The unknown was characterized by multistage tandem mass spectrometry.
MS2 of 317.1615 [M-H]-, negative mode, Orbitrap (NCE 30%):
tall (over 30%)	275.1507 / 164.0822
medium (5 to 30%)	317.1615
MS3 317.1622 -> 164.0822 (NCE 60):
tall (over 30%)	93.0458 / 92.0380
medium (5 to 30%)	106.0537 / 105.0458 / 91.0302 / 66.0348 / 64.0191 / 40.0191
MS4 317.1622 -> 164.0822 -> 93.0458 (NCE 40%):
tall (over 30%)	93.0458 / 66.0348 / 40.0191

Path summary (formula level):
C16H21N4O3- -(C8H11NO2)-> C8H10N3O- -(C3H5NO)-> C5H5N2-
1. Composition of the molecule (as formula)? C16H22N4O3
2. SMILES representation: CC(=O)N1CCCC(C(=O)Nc2cc(C(=O)N(C)C)ccn2)C1
